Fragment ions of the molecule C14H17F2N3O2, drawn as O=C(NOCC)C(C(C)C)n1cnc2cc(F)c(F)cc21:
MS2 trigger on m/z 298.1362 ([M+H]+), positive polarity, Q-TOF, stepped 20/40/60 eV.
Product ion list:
Large (above 30% of base peak): 155.0420 [C7H5F2N2+], 298.1367 [C14H18F2N3O2+] | Medium (5-30%): 74.0598 [C3H8NO+], 101.0198, 102.0916 [C5H12NO+], 116.0709 [C5H10NO2+], 128.0308, 195.0736 [C10H9F2N2+]
Ion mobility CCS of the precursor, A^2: 165.1
